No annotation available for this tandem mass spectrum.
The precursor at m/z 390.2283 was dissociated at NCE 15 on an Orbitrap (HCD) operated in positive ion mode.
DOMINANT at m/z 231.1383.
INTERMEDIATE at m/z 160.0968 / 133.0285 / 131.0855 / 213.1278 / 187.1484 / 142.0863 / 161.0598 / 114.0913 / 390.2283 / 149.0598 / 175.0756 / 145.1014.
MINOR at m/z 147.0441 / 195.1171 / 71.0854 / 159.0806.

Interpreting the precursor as [M+H-H2O]+ gives M = 390.2283 + 17.0033, i.e. 407.2316 Da.
Formula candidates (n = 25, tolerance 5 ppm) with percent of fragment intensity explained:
C22H33NO6 +2.0 ppm, 100%
C12H31F2N7O6 +2.9 ppm, 63%
C20H30FN5O3 -4.1 ppm, 88%
C11H32F2N9O3P -4.4 ppm, 62%
C12H32ClF2N9O2 -4.8 ppm, 58%
Note: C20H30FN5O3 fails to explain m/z 160.0968, but C22H33NO6 accounts for it as C7H14NO3+.
With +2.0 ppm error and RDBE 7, C22H33NO6 fits the fragments better than the alternatives.
The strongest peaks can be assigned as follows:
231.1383 C15H19O2+, loss of C7H13NO3
213.1278 C15H17O+, loss of C7H15NO4
187.1484 C14H19+, loss of C8H13NO5
160.0968 C7H14NO3+, loss of C15H18O2
142.0863 C7H12NO2+, loss of C15H20O3
133.0285 C8H5O2+, loss of C14H27NO3
131.0855 C10H11+, loss of C12H21NO5
Structure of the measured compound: Berkedrimane B, C22H33NO6, CC(=O)NC(C(=O)OC1CCC(C)(C)C2CC=C3C(=O)OCC3(O)C12C)C(C)C.
Biosynthetic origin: Terpenoids; Sesquiterpenoids; Drimane sesquiterpenoids
Producer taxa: Penicillium solitum
